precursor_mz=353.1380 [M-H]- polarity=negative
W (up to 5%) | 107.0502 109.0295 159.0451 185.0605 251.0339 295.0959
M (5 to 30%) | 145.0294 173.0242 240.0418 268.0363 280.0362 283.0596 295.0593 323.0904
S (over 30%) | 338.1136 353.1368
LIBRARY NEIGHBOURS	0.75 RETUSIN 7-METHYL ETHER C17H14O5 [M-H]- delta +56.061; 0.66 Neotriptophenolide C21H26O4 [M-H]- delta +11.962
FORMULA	C21H22O5
FRAGMENTS	338.1136 C20H18O5-; 323.0904 C19H15O5-; 295.0959 C18H15O4-; 283.0596 C16H11O5-; 268.0363 C15H8O5-; 240.0418 C14H8O4-; 173.0242 C10H5O3-; 145.0294 C9H5O2-
CLASS	2-arylbenzofuran flavonoids
NP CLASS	Shikimates and Phenylpropanoids / Isoflavonoids / 2-arylbenzofurans
SMILES	COc1cc2oc(-c3ccc(O)cc3O)cc2c(OC)c1CC=C(C)C
NAME	Gancaonin I
REPORTED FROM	Glycyrrhiza uralensis
INSTRUMENT	Orbitrap ID-X, MSn scans merged into one pseudo-MS2
COLLISION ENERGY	NCE 20/30/40/60 merged
